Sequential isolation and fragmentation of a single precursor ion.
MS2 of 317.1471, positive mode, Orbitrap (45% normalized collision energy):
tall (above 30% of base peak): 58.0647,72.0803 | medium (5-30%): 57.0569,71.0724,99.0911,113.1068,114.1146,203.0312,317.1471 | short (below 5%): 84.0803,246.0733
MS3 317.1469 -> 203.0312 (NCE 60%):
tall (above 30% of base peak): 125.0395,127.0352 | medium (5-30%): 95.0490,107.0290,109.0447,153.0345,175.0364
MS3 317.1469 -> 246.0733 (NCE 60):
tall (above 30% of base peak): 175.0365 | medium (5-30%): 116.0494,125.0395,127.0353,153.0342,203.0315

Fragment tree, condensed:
C15H20F3N2O2+ -(C6H14N2)-> C9H6F3O2+
C15H20F3N2O2+ -(C4H9N)-> C11H11F3NO2+
Adduct: [M+H]+
Formula: C15H19F3N2O2
Smiles: c1cc(C(=O)O)cc(C(F)(F)F)c1CN1CCN(CC)CC1
